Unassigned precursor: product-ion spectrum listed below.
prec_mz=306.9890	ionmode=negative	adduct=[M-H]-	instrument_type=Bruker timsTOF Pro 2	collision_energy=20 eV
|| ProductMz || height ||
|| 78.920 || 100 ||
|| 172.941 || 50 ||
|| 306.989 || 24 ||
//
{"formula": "C13H10BrFN2O", "smiles": "Cc1cc(NC(=O)c2c(F)cccc2Br)ccn1", "name": "2-bromo-6-fluoro-N-(2-methylpyridin-4-yl)benzamide"}
